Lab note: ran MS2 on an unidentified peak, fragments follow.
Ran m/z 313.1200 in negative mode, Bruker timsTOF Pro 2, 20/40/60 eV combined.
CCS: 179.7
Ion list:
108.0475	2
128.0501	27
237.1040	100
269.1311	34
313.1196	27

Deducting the [M-H]- adduct from the precursor gives 313.1200 + 1.0073 = 314.1273 Da.
48 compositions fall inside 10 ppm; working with C17H18N2O4 (+2.0 ppm; RDBE 10).
So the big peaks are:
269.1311 C16H17N2O2-, loss of carbon dioxide (CO2)
237.1040 C15H13N2O-, loss of C2H4O3
128.0501 C9H6N-, loss of C8H11NO4
Which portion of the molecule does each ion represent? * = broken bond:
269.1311 *C1(COC)CCN(C(=O)c2ccc3cccnc3c2)C1
237.1040 *CC1(*)CCN(C(=O)c2ccc3cccnc3c2)C1
128.0501 *c1ccc2cccnc2c1
Record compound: 3-(methoxymethyl)-1-(quinoline-7-carbonyl)pyrrolidine-3-carboxylic acid [C17H18N2O4] COCC1(C(=O)O)CCN(C(=O)c2ccc3cccnc3c2)C1
